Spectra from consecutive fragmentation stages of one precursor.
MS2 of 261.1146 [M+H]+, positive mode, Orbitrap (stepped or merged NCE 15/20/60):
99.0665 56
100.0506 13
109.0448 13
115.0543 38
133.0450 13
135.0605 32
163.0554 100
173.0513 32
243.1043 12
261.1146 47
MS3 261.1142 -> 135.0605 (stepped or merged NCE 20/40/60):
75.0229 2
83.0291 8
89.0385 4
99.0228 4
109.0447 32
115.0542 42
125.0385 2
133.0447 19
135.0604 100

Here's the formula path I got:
C13H14FN4O+ -(C4H6N4O)-> C9H8F+
Suggest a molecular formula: C13H13FN4O. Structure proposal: c1(F)ccc(C2CC2C(=O)NCc2ncn[nH]2)cc1.
